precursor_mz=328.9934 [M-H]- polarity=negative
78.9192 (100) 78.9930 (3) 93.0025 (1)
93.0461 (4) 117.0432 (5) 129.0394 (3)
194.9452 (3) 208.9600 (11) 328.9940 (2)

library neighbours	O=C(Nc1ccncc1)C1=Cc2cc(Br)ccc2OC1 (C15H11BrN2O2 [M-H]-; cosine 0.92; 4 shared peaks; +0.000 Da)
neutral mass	330.0004
formula	C15H11BrN2O2
rdbe	11
groups	amide; benzene ring; pyridine; aryl bromide
smiles	C1=C(C(=O)Nc2ccccn2)COc2ccc(Br)cc21
instrument	Bruker timsTOF Pro 2
collision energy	40 eV
ccs	168.3
